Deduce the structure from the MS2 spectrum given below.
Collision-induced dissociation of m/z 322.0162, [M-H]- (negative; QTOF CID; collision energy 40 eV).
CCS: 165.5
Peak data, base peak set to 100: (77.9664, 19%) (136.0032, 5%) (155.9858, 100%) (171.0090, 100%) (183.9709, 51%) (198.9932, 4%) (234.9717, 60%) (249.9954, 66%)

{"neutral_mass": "323.0230", "precursor_ion": "C11H13ClNO6S-", "fragments": "249.9954 C8H9ClNO4S-, 198.9932 C7H5NO4S-, 77.9664 NO2S-", "formula": "C11H14ClNO6S", "rdbe": "5", "groups": "carboxylic acid; methoxy; sulfonamide; benzene ring; aryl chloride", "smiles": "COc1cc(Cl)c(S(=O)(=O)NCCC(=O)O)cc1OC", "name": "3-(2-chloro-4,5-dimethoxybenzenesulfonamido)propanoic acid"}
